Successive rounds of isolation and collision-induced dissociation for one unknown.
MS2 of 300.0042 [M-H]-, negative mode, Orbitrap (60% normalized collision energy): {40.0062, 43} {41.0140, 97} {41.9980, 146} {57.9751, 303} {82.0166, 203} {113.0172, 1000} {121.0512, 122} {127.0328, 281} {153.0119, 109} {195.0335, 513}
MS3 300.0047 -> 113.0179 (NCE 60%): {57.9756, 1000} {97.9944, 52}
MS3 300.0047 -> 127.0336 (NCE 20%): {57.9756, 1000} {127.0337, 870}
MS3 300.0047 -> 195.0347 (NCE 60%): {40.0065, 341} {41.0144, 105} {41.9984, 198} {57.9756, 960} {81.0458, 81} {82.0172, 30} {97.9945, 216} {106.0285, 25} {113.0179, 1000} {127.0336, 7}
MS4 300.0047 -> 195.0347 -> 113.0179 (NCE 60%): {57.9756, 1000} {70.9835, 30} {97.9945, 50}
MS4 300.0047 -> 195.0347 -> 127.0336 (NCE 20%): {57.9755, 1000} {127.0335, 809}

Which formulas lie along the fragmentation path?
C9H10N5OS3- -(C5H5N3OS2)-> C4H5N2S-
C9H10N5OS3- -(C4H3N3OS2)-> C5H7N2S-
What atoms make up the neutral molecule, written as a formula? C9H11N5OS3
In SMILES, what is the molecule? CSc1nnc(NC(=O)CSc2nccn2C)s1
